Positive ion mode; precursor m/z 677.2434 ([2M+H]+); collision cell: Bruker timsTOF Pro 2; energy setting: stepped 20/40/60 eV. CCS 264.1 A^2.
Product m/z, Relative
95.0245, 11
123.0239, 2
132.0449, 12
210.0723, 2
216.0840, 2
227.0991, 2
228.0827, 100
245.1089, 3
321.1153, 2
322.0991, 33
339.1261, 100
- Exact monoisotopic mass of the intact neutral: 338.1179
- Molecular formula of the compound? C18H15FN4O2
- Predicted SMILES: O=C(NCc1cccc(NC(=O)c2cccc(F)c2)c1)c1cn[nH]c1
